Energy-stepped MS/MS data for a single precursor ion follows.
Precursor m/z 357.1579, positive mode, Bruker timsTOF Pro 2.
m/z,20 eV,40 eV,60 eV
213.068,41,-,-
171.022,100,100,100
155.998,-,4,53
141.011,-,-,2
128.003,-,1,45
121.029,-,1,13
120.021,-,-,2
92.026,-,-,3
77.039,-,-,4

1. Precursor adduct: [M+H]+
2. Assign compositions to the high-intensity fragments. 213.068 C11H14ClO2+, 171.022 C8H8ClO2+, 155.998 C7H5ClO2+, 128.003 C6H5ClO+, 121.029 C7H5O2+
3. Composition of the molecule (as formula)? C17H25ClN2O4
4. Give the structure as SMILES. CCCOc1c(Cl)cc(CN2CCOC(C)C2C(N)=O)cc1OC
